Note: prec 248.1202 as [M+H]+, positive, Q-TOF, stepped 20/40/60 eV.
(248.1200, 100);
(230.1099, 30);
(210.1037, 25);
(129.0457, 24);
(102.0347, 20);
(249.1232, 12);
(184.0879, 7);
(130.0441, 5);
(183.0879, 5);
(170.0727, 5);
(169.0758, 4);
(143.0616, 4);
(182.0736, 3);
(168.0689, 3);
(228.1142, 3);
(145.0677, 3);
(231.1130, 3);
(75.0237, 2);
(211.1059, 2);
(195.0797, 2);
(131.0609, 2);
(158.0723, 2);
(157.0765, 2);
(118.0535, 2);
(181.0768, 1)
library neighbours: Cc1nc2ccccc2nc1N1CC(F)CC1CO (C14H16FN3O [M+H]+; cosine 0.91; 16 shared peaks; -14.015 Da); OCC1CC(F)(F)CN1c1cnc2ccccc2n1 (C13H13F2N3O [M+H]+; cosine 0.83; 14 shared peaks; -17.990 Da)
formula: C13H14FN3O
fragments: 230.1099 C13H13FN3+, 169.0758 C11H9N2+, 102.0347 C4H5FNO+
smiles: OCC1CC(F)CN1c1cnc2ccccc2n1
